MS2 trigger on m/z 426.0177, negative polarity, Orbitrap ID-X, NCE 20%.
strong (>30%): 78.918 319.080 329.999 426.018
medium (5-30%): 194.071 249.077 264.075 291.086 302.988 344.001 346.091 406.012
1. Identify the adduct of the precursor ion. [M-H]-
2. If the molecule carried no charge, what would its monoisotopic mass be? 427.0256
3. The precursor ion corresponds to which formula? C16H12BrF3N5O-
4. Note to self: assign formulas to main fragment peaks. 329.999 C13H9BrN5O-, 319.080 C15H10F3N4O-, 264.075 C13H9F3N3-, 249.077 C14H9N4O-, 78.918 Br-
5. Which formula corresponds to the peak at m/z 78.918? Br-
6. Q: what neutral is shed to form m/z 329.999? C3H3F3
7. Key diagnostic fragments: 78.918 = bromide
8. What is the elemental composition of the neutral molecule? C16H13BrF3N5O
9. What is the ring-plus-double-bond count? 11
10. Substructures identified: amide, aniline nitrogen, nitrile, benzene ring, pyrazole, trifluoromethyl, aryl bromide
11. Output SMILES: N#CCNC(=O)c1nn2c(c1Br)NC(c1ccccc1)CC2C(F)(F)F
12. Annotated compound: 3-bromo-N-(cyanomethyl)-5-phenyl-7-(trifluoromethyl)-4,5,6,7-tetrahydropyrazolo[1,5-a]pyrimidine-2-carboxamide
